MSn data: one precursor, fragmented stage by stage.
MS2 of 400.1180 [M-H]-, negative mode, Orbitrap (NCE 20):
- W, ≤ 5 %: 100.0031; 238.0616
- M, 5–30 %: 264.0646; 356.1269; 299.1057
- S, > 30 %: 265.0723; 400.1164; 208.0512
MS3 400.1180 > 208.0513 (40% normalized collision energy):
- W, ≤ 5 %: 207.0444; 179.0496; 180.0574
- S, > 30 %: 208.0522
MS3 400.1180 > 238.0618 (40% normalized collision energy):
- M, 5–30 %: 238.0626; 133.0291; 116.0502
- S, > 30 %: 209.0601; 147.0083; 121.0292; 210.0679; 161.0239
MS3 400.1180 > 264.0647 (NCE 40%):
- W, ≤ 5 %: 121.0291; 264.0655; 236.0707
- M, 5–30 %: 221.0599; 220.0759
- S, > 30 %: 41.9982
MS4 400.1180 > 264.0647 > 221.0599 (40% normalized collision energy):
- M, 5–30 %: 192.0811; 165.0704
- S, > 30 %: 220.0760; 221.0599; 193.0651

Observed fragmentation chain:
C24H18NO5- -(C9H8NO2)-> C15H10O3-
C24H18NO5- -(C8H8O2)-> C16H10NO3- -(CHNO)-> C15H9O2-
FORMULA: C24H19NO5
SMILES: O=C(O)CNC(=O)c1c(-c2ccccc2)oc2ccc(OCc3ccccc3)cc12
